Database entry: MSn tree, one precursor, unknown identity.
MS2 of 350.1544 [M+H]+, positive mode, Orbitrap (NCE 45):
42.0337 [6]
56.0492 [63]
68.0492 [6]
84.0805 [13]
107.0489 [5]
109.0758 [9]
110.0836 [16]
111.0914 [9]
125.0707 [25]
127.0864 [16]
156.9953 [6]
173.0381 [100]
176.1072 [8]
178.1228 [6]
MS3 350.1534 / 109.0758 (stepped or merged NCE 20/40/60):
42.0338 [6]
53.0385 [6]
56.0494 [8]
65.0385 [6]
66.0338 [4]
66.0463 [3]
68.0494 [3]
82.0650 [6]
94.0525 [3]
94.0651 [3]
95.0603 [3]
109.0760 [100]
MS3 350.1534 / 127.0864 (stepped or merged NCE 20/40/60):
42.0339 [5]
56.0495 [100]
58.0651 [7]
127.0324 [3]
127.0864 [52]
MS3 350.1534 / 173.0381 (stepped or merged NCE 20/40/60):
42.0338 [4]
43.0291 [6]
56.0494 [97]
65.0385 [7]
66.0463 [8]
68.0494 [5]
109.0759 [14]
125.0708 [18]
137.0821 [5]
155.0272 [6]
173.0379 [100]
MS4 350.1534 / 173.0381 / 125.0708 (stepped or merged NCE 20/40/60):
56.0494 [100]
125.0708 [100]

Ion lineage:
C17H24N3O3S+, minus C11H15NO3S gives C6H9N2+
C17H24N3O3S+, minus C11H15NO gives C6H9N2O2S+, minus OS gives C6H9N2O+
formula: C17H23N3O3S
smiles: C1CC(c2ccc(O)cc2)CCN1S(=O)(=O)c1c(C)nn(C)c1C
